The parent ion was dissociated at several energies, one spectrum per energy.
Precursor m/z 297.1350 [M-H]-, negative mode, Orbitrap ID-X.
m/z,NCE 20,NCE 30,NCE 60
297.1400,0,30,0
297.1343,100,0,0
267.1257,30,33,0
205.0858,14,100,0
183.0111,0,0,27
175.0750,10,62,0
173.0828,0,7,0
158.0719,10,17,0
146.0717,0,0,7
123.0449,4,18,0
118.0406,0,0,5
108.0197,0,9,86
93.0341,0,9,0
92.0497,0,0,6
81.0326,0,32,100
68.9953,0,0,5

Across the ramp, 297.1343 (C16H17N4O2-) is the base peak at the low end and 81.0326 (C3H3N3-) at the high end.
Neutral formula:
C16H18N4O2
SMILES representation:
O=C(Nc1cnn(Cc2ccncc2)c1)C1CC12CCOC2
